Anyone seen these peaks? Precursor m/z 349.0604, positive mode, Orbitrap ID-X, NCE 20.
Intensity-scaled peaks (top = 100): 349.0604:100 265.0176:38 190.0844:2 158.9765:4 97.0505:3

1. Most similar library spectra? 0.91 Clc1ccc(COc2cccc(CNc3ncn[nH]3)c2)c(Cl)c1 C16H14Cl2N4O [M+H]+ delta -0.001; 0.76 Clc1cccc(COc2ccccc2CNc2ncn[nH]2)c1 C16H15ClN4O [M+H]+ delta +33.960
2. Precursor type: [M+H]+
3. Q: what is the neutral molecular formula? C16H14Cl2N4O
4. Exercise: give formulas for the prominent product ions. 265.0176 C14H11Cl2O+; 158.9765 C7H5Cl2+; 97.0505 C3H5N4+
5. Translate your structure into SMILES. Clc1cccc(Cl)c1COc1cccc(CNc2ncn[nH]2)c1
